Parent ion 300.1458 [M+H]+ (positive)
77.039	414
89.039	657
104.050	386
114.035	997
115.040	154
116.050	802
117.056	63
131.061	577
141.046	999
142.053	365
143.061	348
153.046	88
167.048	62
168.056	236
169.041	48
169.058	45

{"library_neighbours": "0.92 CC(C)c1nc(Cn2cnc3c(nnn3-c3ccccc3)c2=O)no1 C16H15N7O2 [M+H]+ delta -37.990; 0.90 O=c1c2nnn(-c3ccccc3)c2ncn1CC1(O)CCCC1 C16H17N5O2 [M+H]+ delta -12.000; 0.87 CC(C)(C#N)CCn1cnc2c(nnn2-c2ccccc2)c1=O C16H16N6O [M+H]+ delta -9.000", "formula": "C15H17N5O2", "fragments": "77.039 C6H5+", "smiles": "CC(C)C(O)Cn1cnc2c(nnn2-c2ccccc2)c1=O", "name": "6-(2-hydroxy-3-methylbutyl)-3-phenyl-3H,6H,7H-[1,2,3]triazolo[4,5-d]pyrimidin-7-one", "instrument": "Bruker timsTOF Pro 2", "collision_energy": "60 eV", "ccs": "171.5"}
